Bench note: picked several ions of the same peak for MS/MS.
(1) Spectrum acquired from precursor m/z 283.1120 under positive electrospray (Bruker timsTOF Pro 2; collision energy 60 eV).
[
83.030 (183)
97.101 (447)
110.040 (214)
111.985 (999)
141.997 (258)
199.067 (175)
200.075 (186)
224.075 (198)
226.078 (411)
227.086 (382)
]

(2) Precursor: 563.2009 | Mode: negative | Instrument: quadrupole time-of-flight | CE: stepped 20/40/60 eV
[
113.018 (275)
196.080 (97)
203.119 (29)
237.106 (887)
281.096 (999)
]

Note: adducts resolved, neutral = 282.1047 from 283.1120 as [M+H]+; 282.1041 from 563.2009 as [2M-H]-.
Formula	C13H18N2O3S
Fragments	from the [2M-H]- precursor, 281.096 C13H17N2O3S-; 237.106 C12H17N2OS-; 113.018 C4H5N2S-
Smiles	C1CCC(C(=O)NCc2nc(C(=O)O)cs2)CC1C
